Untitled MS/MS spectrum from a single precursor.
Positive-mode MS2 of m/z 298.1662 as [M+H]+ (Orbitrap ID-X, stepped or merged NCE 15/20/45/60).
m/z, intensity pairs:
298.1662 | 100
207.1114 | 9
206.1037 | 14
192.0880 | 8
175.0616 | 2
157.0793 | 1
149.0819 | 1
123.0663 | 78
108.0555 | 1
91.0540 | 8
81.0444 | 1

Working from [M+H]+: M = 298.1662 - 1.0073 = 297.1589 Da.
9 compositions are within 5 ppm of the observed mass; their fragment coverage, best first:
C16H19N5O -0.1 ppm, 99%
C13H20FN5O2 -4.0 ppm, 98%
C8H21ClFN9 -1.1 ppm, 19%
C16H27NS2 +1.5 ppm, 13%
C13H28FNOS2 -2.4 ppm, 7%
C16H19N5O accounts for the largest share of fragment intensity and is selected (-0.1 ppm, RDBE 10).
Observed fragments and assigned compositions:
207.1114 C9H13N5O+, loss of C7H7
206.1037 C9H12N5O+, loss of toluene (C7H8)
192.0880 C8H10N5O+, loss of C8H10
123.0663 C5H7N4+, loss of C11H13NO
91.0540 C7H7+, loss of C9H13N5O; benzyl/tropylium
Bond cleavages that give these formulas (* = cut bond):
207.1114 *C(C)(C)c1nc(-c2cnn(C)c2N)no1
206.1037 *C(C)(C)c1nc(-c2cnn(C)c2N)no1
91.0540 *Cc1ccccc1
Note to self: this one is c1ccccc1CC(C)(C)c1nc(-c2cnn(C)c2N)no1, C16H19N5O.
